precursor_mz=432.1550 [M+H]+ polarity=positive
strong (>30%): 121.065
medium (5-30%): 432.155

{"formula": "C24H21N3O5", "fragments": "121.065 C8H9O+", "diagnostic_ions": "121.065 = methoxybenzyl", "smiles": "COC(=O)c1ccc(Cn2c(=O)n(Cc3ccc(OC)cc3)c(=O)c3ncccc32)cc1", "instrument": "Orbitrap ID-X", "collision_energy": "NCE 15"}
